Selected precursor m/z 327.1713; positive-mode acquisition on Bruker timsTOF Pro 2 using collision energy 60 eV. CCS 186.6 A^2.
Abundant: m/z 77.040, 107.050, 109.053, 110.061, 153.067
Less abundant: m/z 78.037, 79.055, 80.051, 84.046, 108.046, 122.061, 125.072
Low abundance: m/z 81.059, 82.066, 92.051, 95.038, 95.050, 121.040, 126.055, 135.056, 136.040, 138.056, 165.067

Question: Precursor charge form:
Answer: [M+H]+
Question: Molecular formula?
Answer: C19H22N2O3
Question: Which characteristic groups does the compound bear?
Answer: amide, benzene ring, pyridine
Question: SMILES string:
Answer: Cn1ccc(C(=O)NCc2ccccc2OC2CCCC2)cc1=O
Question: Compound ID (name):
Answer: N-{[2-(cyclopentyloxy)phenyl]methyl}-1-methyl-2-oxo-1,2-dihydropyridine-4-carboxamide
